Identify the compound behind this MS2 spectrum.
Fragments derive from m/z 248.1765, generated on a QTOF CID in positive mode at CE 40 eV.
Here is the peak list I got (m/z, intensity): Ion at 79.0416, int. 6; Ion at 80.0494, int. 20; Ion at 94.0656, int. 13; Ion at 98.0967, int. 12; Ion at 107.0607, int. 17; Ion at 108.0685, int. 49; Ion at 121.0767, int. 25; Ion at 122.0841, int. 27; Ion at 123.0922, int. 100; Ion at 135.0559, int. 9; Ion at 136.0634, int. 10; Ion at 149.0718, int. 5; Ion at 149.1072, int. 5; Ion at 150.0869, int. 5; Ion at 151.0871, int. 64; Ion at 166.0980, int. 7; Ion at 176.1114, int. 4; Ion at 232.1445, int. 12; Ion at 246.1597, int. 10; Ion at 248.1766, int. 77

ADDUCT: [M+H]+
FORMULA: C14H21N3O
SMILES: CN(C)c1cc(C(=O)N2CCCCCC2)ccn1
